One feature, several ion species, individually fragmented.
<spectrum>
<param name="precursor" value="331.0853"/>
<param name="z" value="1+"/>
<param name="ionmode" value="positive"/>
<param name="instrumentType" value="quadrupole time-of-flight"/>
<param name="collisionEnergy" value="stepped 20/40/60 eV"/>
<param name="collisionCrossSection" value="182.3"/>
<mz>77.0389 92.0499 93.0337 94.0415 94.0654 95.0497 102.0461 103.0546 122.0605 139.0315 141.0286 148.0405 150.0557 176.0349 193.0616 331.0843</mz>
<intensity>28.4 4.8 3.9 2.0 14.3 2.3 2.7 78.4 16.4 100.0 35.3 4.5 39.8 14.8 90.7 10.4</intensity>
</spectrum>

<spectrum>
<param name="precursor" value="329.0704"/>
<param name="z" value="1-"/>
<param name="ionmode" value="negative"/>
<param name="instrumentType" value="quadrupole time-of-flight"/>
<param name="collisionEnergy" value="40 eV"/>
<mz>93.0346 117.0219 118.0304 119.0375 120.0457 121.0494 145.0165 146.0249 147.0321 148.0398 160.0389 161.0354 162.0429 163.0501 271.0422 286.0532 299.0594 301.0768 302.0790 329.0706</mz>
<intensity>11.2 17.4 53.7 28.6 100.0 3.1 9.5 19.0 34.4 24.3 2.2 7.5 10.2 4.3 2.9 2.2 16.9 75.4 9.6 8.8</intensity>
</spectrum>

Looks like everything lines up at 330.0780 from 331.0853 as [M+H]+; 330.0777 from 329.0704 as [M-H]- neutral.
Anyone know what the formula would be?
C17H15ClN2O3
For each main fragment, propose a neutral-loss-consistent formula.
from the [M+H]+ precursor, 193.0616 C9H9N2O3+; 150.0557 C8H8NO2+; 139.0315 C8H8Cl+; 103.0546 C8H7+; 77.0389 C6H5+
SMILES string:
CC(NC(=O)c1ccc2c(c1)NC(=O)CO2)c1cccc(Cl)c1
What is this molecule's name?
N-[1-(3-chlorophenyl)ethyl]-3-oxo-3,4-dihydro-2H-1,4-benzoxazine-6-carboxamide
